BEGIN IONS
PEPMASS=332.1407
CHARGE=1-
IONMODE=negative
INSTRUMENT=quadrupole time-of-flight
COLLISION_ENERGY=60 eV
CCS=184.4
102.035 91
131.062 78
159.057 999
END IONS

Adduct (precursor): [M-H]-. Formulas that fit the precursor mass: C9H24FN5O5S (-0.7 ppm), C20H19N3O2 (+0.7 ppm), C18H24NO3P (-4.2 ppm), C11H26Cl2FN5O (-5.6 ppm); 47 CHNOPSFCl formulas within 10 ppm. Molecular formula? C20H19N3O2. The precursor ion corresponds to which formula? C20H18N3O2-. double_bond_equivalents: 13. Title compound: 2-(4-oxo-3,4-dihydrophthalazin-1-yl)-N-(5,6,7,8-tetrahydronaphthalen-1-yl)acetamide. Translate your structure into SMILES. O=C(Cc1n[nH]c(=O)c2ccccc12)Nc1cccc2c1CCCC2.
